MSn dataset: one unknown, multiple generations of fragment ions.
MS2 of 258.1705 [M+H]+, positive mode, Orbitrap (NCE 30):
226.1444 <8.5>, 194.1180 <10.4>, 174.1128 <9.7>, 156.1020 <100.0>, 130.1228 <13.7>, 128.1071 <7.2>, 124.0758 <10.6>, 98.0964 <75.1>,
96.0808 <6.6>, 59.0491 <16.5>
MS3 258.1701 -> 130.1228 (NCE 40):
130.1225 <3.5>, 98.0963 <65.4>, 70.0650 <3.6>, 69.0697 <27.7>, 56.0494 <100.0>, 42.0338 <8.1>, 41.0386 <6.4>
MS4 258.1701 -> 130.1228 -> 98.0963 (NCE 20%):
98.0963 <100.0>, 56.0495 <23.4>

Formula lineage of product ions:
C13H24NO4+ -(C6H8O3)-> C7H16NO+ -(CH4O)-> C6H12N+
Question: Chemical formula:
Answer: C13H23NO4
Question: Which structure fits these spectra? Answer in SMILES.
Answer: CCC(C(=O)OC)C(=O)N1CCC(C)C(OC)C1
Question: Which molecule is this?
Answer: methyl 2-(3-methoxy-4-methylpiperidine-1-carbonyl)butanoate
